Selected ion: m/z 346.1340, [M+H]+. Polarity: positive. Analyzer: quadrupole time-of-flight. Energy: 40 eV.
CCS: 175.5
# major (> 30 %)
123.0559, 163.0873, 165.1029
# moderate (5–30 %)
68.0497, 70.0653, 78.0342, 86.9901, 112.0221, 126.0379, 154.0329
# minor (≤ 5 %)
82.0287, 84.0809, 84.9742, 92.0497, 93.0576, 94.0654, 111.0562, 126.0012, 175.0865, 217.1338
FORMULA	C16H19N5O2S
GROUPS	amide, pyridine, pyrrolidine
SMILES	C(=O)(c1cnns1)N1CCC(Oc2cccnc2N2CCCC2)C1
NAME	2-(pyrrolidin-1-yl)-3-{[1-(1,2,3-thiadiazole-5-carbonyl)pyrrolidin-3-yl]oxy}pyridine
